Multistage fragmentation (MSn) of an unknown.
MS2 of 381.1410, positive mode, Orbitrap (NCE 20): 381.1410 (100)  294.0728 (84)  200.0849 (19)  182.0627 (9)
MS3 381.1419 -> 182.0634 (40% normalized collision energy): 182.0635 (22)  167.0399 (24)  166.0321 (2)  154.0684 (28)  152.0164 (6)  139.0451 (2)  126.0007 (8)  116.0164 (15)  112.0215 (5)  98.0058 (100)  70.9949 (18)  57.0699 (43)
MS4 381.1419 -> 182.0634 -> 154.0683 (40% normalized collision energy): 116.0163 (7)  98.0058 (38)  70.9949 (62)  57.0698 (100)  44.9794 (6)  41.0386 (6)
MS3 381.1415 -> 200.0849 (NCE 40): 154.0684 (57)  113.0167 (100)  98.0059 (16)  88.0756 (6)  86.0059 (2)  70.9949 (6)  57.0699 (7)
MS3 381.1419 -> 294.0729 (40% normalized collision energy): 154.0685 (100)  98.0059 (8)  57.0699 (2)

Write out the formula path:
C17H25N4O2S2+ -(C8H13N3OS)-> C9H12NOS+ -(CO)-> C8H12NS+
C17H25N4O2S2+ -(C9H11NOS)-> C8H14N3OS+
C17H25N4O2S2+ -(C4H9NO)-> C13H16N3OS2+
Question: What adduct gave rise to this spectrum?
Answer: [M+H]+
Question: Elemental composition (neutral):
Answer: C17H24N4O2S2
Question: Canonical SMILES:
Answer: CC(C)(C)c1nc(CC(=O)Nc2nc(CN3CCOCC3)cs2)cs1
